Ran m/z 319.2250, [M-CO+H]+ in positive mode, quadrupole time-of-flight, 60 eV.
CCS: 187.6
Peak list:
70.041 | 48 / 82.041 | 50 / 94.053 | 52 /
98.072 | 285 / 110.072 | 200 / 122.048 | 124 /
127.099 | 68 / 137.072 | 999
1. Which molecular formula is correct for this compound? C17H26N6O2
2. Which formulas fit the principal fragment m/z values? 137.072 C7H9N2O+, 94.053 C5H6N2+
3. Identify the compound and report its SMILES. CCNC(=O)C1CCCN(c2nc3c(cnn3C(C)(C)C)c(=O)[nH]2)C1
